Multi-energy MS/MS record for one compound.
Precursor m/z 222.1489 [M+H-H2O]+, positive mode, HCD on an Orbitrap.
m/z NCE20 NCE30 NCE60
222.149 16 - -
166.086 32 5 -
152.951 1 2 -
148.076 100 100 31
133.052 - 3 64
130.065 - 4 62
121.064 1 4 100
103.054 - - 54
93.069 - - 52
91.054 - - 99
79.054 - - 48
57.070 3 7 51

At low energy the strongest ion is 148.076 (C9H10NO+), but at high energy 121.064 (C8H9O+) outgrows it.
Q: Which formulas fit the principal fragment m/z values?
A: 166.086 C9H12NO2+, 148.076 C9H10NO+, 133.052 C8H7NO+, 130.065 C9H8N+, 121.064 C8H9O+, 103.054 C8H7+, 93.069 C7H9+, 91.054 C7H7+
Q: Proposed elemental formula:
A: C13H21NO3
Q: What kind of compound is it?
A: Benzene and substituted derivatives / Benzyl alcohols
Q: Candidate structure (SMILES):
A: CC(C)(C)NCC(O)c1ccc(O)c(CO)c1
Q: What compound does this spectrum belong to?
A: Salbutamol
